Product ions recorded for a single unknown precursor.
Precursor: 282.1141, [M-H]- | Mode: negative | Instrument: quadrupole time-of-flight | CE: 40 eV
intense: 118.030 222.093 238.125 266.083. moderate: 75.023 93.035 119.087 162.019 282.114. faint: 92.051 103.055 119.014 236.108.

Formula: C17H17NO3
Name: 4-[4-(propan-2-yl)benzamido]benzoic acid
Smiles: c1cc(C(=O)O)ccc1NC(=O)c1ccc(C(C)C)cc1
